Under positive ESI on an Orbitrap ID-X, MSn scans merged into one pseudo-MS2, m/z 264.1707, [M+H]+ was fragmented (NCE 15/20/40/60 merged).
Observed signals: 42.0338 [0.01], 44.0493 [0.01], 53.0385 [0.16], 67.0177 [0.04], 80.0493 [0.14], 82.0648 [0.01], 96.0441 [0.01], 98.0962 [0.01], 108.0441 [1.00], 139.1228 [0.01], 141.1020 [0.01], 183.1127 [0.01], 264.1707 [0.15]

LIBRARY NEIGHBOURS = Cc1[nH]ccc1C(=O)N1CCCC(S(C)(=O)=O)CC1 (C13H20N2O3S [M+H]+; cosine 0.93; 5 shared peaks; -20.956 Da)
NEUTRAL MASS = 263.1634
FORMULA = C14H21N3O2
FRAGMENTS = 108.0441 C6H6NO+, 80.0493 C5H6N+, 67.0177 C4H3O+, 53.0385 C4H5+
RDBE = 6
SMILES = CC(=O)N1CCC(CNC(=O)c2ccn(C)c2)CC1
